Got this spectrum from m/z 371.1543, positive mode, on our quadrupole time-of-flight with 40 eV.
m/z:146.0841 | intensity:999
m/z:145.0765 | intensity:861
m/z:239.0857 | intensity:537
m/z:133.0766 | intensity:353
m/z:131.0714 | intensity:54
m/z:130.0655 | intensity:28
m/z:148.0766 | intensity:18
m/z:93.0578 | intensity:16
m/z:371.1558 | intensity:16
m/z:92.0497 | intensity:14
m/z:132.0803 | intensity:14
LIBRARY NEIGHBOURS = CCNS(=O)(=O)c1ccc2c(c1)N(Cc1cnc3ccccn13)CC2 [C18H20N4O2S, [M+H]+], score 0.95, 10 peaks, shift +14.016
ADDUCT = [M+H]+
CANDIDATE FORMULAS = C17H16F2N8 (+1.1 ppm), C19H22N4O2S (+1.8 ppm), C11H23F5N4O2S (+2.3 ppm), C22H24FO2P (-7.5 ppm), C11H20F6N4O3 (+8.3 ppm); 92 CHNOPSFCl formulas within 10 ppm
FORMULA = C19H22N4O2S
RDBE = 11
GROUPS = aniline nitrogen; sulfonamide; benzene ring; pyridine; imidazole
SMILES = CCNS(=O)(=O)c1ccc2c(c1)N(Cc1cnc3c(C)cccn13)CC2
NAME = N-ethyl-1-({8-methylimidazo[1,2-a]pyridin-3-yl}methyl)-2,3-dihydro-1H-indole-6-sulfonamide
